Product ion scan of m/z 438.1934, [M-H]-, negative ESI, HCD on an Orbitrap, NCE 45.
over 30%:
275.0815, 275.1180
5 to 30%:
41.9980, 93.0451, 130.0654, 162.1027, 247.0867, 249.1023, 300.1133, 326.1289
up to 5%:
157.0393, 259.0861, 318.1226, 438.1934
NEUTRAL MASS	439.2008
PRECURSOR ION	C26H24N5O2-
FRAGMENTS	326.1289 C21H16N3O-; 300.1133 C19H14N3O-; 275.0815 C17H11N2O2-; 249.1023 C16H13N2O-; 247.0867 C16H11N2O-; 162.1027 C9H12N3-; 93.0451 C5H5N2-; 41.9980 CNO-
DIAGNOSTIC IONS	41.9980 = cyanate
FORMULA	C26H25N5O2
RDBE	17
GROUPS	amide, aniline nitrogen, benzene ring, pyridine, indole, piperazine
SMILES	Cc1cccc(C(=O)Nc2c(C(=O)N3CCN(c4ccccn4)CC3)[nH]c3ccccc23)c1
